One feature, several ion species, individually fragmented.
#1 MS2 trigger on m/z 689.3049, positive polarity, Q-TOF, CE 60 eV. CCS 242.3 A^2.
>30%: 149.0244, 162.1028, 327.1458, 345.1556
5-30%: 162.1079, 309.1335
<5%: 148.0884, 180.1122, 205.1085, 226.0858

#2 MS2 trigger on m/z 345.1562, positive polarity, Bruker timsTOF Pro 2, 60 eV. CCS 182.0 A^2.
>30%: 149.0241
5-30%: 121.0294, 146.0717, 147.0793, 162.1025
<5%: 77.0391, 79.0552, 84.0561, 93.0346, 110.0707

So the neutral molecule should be 344.1488 from 689.3049 as [2M+H]+; 344.1489 from 345.1562 as [M+H]+.
What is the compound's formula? C17H20N4O4
Fragment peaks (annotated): from the [2M+H]+ precursor, 345.1556 C17H21N4O4+, 327.1458 C17H19N4O3+, 205.1085 C10H13N4O+, 162.1028 C9H12N3+, 149.0244 C8H5O3+
Output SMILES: Cn1cnnc1C1CC(O)C(CNC(=O)c2cccc3c2OCO3)C1
Compound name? N-{[(1R,2R,4S)-2-hydroxy-4-(4-methyl-4H-1,2,4-triazol-3-yl)cyclopentyl]methyl}-1,3-dioxaindane-4-carboxamide
